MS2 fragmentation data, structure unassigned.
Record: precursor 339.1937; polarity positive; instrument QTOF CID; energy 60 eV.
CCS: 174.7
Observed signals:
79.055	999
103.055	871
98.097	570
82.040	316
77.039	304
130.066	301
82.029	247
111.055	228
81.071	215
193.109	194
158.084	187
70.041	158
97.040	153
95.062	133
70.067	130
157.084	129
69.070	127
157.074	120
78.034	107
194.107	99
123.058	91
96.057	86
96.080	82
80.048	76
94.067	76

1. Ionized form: [M+H]+
2. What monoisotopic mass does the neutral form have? 338.1855
3. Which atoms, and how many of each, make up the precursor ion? C18H23N6O+
4. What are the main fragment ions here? 103.055 C8H7+; 98.097 C6H12N+; 79.055 C6H7+
5. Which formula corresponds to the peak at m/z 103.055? C8H7+
6. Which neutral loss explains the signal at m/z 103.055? C10H16N6O
7. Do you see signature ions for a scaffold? 77.039 = phenyl
8. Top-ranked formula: C18H22N6O
9. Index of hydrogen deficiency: 11
10. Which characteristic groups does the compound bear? nitrile; urea; benzene ring; piperidine
11. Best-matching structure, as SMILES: N#Cc1cccc(CCNC(=O)N2CCCC(Cn3ccnn3)C2)c1
